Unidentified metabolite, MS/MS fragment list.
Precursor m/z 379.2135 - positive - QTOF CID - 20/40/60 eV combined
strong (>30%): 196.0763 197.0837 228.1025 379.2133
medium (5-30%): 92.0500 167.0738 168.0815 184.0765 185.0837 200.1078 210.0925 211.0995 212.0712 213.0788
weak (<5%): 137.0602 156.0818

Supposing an [M+H]+ ion, M works out to 379.2135 - 1.0073 = 378.2062 Da.
52 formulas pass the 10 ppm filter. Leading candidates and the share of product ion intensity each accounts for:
C22H26N4O2 +1.7 ppm, 100%
C12H24F2N10O2 +2.8 ppm, 91%
C12H27FN10OS -3.1 ppm, 83%
C17H27ClN8 +4.0 ppm, 84%
C15H23FN10O +5.8 ppm, 99%
Equal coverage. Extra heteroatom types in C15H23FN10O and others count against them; C22H26N4O2 stands (+1.7 ppm, RDBE 12).
Product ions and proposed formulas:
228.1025 C14H14NO2+, loss of C8H13N3
212.0712 C13H10NO2+, loss of C9H17N3
200.1078 C13H14NO+, loss of C9H13N3O
196.0763 C13H10NO+, loss of C9H17N3O
184.0765 C12H10NO+, loss of C10H17N3O
168.0815 C12H10N+, loss of C10H17N3O2
92.0500 C6H6N+, loss of C16H21N3O2
In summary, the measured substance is COc1ccc(OCc2ccccn2)c(CN2CCCC2c2cnn(C)c2)c1, of composition C22H26N4O2.
Chiral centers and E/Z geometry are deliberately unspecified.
